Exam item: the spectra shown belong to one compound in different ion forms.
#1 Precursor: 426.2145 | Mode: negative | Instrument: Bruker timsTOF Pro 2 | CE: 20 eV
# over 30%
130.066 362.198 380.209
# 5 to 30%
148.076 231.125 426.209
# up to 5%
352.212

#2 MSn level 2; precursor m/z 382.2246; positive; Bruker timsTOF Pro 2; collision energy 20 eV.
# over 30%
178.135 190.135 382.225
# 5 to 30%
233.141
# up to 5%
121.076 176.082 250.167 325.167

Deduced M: 381.2163 from 426.2145 as [M+HCOO]-, 381.2173 from 382.2246 as [M+H]+.
Which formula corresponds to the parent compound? C21H27N5O2
Determine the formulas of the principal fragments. from the [M+HCOO]- precursor, 380.209 C21H26N5O2-, 362.198 C21H24N5O-, 231.125 C12H15N4O-, 148.076 C9H10NO-, 130.066 C9H8N-
Can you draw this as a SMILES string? CN1CCN(c2ccc(CNC(=O)NC3c4ccccc4CC3O)cn2)CC1
